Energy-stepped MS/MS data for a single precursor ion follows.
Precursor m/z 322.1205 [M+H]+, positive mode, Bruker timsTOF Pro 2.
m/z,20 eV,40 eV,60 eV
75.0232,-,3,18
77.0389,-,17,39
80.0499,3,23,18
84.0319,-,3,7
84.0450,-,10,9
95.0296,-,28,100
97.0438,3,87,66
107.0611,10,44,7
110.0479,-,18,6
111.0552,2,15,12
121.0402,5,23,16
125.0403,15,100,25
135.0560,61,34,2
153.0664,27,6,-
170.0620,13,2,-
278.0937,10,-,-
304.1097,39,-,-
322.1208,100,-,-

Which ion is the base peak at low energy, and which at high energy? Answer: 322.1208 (C15H17FN3O4+) and 95.0296 (C6H4F+), respectively.
1. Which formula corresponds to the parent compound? C15H16FN3O4
2. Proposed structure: C1(Oc2cn[nH]c2)COCC1NC(=O)COc1ccccc1F
3. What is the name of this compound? 2-(2-fluorophenoxy)-N-[(3S,4S)-4-(1H-pyrazol-4-yloxy)oxolan-3-yl]acetamide
